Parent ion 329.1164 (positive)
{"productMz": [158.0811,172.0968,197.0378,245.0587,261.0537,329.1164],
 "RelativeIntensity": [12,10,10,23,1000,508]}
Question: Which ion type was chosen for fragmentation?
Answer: [M+H]+
Question: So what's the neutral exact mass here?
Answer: 328.1091
Question: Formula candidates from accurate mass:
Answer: C17H17ClN4O (+0.1 ppm), C13H22ClFO6 (+0.7 ppm), C9H19Cl2FN8 (-0.8 ppm), C20H18F2S (-1.8 ppm), C15H16N6OS (-4.6 ppm); 35 CHNOPSFCl formulas within 5 ppm
Question: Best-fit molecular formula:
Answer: C17H17ClN4O
Question: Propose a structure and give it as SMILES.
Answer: CN1C(=O)c2ccccc2N(C2CCCC2)c2nc(Cl)ncc21
Question: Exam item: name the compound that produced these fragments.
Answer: 2-chloro-11-cyclopentyl-5-methyl-5H-benzo[e]pyrimido[5,4-b][1,4]diazepin-6(11H)-one
Question: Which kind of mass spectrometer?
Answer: Orbitrap ID-X
Question: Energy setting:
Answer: NCE 20
